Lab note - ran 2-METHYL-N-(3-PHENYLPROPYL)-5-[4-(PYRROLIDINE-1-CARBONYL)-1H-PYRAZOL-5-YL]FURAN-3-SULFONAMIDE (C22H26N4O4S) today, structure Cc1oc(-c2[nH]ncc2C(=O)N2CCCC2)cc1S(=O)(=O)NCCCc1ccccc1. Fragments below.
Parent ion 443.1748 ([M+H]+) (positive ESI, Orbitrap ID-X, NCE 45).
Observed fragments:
HIGH [>30%] at m/z 72.0806 [C4H10N+] / 244.1081 [C13H14N3O2+] / 70.0650 [C4H8N+] / 175.0502 [C9H7N2O2+] / 372.1010 [C18H18N3O4S+].
MID [5-30%] at m/z 260.1031 / 91.0540 [C7H7+] / 257.0228 / 190.0975 [C10H12N3O+] / 147.0550 [C8H7N2O+] / 239.0123 [C9H7N2O4S+] / 98.0599 [C5H8NO+].
